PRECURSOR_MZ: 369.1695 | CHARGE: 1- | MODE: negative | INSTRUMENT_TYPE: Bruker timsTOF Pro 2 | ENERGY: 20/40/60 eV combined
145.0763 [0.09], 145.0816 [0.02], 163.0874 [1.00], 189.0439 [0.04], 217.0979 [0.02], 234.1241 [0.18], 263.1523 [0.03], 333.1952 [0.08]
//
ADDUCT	[M+Cl]-
CANDIDATE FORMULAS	C15H28F2N4S (-0.5 ppm), C17H26N4O3 (-1.2 ppm), C17H31FO3S (+6.9 ppm), C17H26F4N2 (-9.3 ppm), C18H24F2N4 (+9.6 ppm); 20 CHNOPSFCl formulas within 10 ppm
FORMULA	C17H26N4O3
PRECURSOR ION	C17H26ClN4O3-
FRAGMENTS	333.1952 C17H25N4O3-, 234.1241 C12H16N3O2-, 163.0874 C9H11N2O-, 145.0763 C9H9N2-
NAME	3-({2-[(tert-butylcarbamoyl)amino]-2-oxoethyl}(3-methylphenyl)amino)propanamide
SMILES	Cc1cccc(N(CCC(N)=O)CC(=O)NC(=O)NC(C)(C)C)c1
